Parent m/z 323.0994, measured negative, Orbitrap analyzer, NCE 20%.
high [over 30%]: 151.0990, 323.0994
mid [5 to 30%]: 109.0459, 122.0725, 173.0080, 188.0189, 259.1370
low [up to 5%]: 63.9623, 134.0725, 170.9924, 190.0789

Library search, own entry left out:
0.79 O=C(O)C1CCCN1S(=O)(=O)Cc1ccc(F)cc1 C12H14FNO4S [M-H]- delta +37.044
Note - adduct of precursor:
[M-H]-
Neutral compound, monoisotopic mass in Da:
324.1056
Possible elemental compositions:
C10H20ClF3N2O4 (+0.9 ppm), C13H16N4O6 (-0.9 ppm), C14H17FN4O2S (+3.2 ppm), C14H20N4OS2 (-3.6 ppm), C15H26Cl2OS (-4.5 ppm); 29 CHNOPSFCl formulas within 5 ppm
Deduce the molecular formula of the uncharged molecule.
C14H17FN4O2S
Annotated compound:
3-{1-[(3-FLUOROPHENYL)METHANESULFONYL]PYRROLIDIN-2-YL}-5-METHYL-4H-1,2,4-TRIAZOLE
Propose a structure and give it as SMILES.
Cc1nc(C2CCCN2S(=O)(=O)Cc2cccc(F)c2)n[nH]1
